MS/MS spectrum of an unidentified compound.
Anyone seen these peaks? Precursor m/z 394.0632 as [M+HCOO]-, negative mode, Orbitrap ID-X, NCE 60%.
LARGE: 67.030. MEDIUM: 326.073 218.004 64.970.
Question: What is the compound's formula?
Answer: C16H16ClN3O2S
Question: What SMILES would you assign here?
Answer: C1CC1C(=O)Nc1nc(CC(=O)NCc2ccc(Cl)cc2)cs1
Question: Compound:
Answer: N-[4-({[(4-chlorophenyl)methyl]carbamoyl}methyl)-1,3-thiazol-2-yl]cyclopropanecarboxamide
